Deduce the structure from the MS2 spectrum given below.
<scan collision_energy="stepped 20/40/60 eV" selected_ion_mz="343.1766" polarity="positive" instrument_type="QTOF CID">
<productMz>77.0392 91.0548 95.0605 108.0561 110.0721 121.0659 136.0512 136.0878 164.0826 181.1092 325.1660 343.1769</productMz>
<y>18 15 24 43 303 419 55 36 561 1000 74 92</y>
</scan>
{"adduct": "[M+H]+", "formula": "C18H22N4O3", "smiles": "COc1ccc(CCC(=O)NC2CCN(c3cnn(C)c3)C2=O)cc1"}
